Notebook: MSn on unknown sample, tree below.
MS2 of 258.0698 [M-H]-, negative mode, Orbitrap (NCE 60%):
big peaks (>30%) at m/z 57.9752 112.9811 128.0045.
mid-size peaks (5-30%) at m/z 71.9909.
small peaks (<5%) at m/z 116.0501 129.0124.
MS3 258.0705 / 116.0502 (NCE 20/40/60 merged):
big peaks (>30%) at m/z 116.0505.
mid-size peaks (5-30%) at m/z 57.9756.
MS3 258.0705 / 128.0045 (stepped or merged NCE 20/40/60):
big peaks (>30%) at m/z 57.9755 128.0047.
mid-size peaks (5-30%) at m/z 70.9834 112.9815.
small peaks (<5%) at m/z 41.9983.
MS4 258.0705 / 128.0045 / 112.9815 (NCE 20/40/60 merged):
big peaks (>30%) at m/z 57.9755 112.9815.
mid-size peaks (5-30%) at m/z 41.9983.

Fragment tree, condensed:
C13H12N3OS-, minus C5H6N2OS gives C8H6N-
C13H12N3OS-, minus C9H8N gives C4H4N2OS-, minus CH3 gives C3HN2OS-
Molecular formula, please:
C13H13N3OS
What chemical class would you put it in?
Amino acids, peptides, and analogues
2D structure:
CN1C(=O)C(Cc2c[nH]c3ccccc23)NC1=S
Compound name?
Necrostatin-1
